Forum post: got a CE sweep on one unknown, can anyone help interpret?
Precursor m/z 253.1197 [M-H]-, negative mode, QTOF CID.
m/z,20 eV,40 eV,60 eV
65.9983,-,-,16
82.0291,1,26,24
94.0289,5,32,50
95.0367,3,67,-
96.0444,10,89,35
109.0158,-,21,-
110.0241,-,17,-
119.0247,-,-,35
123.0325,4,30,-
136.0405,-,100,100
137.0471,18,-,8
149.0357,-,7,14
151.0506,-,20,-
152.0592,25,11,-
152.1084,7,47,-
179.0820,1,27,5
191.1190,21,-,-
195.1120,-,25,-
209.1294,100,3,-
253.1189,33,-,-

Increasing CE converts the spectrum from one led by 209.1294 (C11H17N2O2-) to one led by 136.0405 (C7H6NO2-).
Fragments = 209.1294 C11H17N2O2-; 195.1120 C10H15N2O2-; 191.1190 C11H15N2O-; 179.0820 C9H11N2O2-; 152.0592 C7H8N2O2-; 151.0506 C7H7N2O2-; 149.0357 C7H5N2O2-; 137.0471 C7H7NO2-
Formula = C12H18N2O4
Smiles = OC(=O)CN(C(=O)c1c(C)noc1C)C(C)CC
